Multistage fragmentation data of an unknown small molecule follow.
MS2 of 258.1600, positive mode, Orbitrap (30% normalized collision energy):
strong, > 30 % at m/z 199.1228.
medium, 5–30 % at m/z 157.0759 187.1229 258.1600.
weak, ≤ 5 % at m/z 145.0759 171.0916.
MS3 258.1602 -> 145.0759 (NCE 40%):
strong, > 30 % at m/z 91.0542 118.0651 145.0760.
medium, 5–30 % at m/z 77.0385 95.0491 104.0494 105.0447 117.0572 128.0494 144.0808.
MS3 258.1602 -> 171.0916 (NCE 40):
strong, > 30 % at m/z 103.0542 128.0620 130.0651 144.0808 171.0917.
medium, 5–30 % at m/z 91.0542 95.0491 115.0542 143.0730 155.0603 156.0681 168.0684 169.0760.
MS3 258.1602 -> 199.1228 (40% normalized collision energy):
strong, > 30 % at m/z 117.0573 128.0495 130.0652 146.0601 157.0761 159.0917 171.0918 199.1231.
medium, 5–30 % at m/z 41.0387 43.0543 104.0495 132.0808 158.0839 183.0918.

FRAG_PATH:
C15H20N3O+ -(C6H11NO)-> C9H9N2+
C15H20N3O+ -(C4H9NO)-> C11H11N2+
C15H20N3O+ -(C2H5NO)-> C13H15N2+
- Adduct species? [M+H]+
- What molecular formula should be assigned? C15H19N3O
- Which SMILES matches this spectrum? CC(=O)NCc1cn(-c2ccccc2)nc1C(C)C
